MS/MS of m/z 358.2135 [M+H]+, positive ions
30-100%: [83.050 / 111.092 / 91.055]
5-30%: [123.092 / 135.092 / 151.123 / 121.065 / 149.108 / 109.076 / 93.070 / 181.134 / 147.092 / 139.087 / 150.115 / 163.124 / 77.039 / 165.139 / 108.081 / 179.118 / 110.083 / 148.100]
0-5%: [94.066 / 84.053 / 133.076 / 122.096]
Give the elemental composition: C20H27N3O3. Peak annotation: 135.092 C8H11N2+; 123.092 C7H11N2+; 111.092 C6H11N2+; 91.055 C7H7+; 83.050 C5H7O+. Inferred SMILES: Cc1ccc(OCC(=O)NCC2CCOC2c2c(C)nn(C)c2C)cc1. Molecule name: 2-(4-methylphenoxy)-N-{[(2S,3R)-2-(1,3,5-trimethyl-1H-pyrazol-4-yl)oxolan-3-yl]methyl}acetamide. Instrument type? Bruker timsTOF Pro 2. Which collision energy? 60 eV. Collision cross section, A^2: 181.5.
